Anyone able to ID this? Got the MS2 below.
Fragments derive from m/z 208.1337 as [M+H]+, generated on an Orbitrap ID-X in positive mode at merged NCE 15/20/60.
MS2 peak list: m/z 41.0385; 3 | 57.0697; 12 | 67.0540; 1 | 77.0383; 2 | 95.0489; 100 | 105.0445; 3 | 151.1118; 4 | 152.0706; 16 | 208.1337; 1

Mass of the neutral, [M+H]+ basis: 208.1337 - 1.0073 = 207.1264 Da
Candidates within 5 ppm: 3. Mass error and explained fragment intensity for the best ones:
C5H17N7S -0.9 ppm, 23%
C12H17NO2 +2.4 ppm, 98%
C9H18FNO3 -3.1 ppm, 11%
The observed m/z 95.0489 matches C6H7O+, which is contained in C12H17NO2 and absent from C5H17N7S.
With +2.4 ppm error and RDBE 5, C12H17NO2 fits the fragments better than the alternatives.
What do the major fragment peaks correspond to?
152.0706 C8H10NO2+, loss of C4H8
151.1118 C10H15O+, loss of C2H3NO
95.0489 C6H7O+, loss of C6H11NO
57.0697 C4H9+, loss of C8H9NO2; butyl cation
Each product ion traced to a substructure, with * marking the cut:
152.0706 *c1ccccc1OC(=O)NC
151.1118 *Oc1ccccc1C(C)CC
95.0489 *Oc1ccccc1*
57.0697 *C(C)CC
Structure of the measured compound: Fenobucarb, C12H17NO2, CCC(C)c1ccccc1OC(=O)NC.
